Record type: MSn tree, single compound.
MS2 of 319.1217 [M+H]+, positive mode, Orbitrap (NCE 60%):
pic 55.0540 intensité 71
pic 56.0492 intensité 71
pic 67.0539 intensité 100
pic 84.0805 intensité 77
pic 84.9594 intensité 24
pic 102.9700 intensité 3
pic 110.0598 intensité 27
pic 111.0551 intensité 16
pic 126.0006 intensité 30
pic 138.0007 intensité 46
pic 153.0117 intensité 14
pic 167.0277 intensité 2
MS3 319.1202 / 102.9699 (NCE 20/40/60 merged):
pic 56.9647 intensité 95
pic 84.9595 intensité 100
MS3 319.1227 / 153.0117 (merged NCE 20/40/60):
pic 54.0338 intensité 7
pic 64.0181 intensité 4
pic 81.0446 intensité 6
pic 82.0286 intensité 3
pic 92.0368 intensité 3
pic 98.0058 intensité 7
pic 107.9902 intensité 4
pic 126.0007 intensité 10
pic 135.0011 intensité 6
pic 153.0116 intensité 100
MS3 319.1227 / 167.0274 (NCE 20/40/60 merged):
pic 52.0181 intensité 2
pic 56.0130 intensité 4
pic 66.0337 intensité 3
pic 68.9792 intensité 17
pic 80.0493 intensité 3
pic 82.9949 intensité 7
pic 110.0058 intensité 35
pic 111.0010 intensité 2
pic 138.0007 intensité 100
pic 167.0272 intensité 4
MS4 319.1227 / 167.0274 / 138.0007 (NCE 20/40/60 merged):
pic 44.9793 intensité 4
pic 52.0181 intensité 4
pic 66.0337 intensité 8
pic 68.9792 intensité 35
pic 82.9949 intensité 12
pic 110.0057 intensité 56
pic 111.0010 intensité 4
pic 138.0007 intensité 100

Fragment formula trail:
C15H19N4O2S+, minus C9H14N2O gives C6H5N2OS+
C15H19N4O2S+, minus C8H12N2O gives C7H7N2OS+, minus CH3N gives C6H4NOS+
Which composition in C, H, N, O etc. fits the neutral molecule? C15H18N4O2S. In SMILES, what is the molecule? c1(NC(=O)N2CCC(Oc3ccc(C)nn3)CC2)cccs1.
